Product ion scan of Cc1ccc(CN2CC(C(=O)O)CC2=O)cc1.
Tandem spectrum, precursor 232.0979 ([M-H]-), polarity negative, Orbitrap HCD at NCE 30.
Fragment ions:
# >30%
118.066 [C8H8N-] 188.107 [C12H14NO-] 232.097 [C13H14NO3-]
# 5-30%
99.008 [C4H3O3-] 116.050 [C8H6N-] 202.087 [C12H12NO2-]
# <5%
146.061 [C9H8NO-]
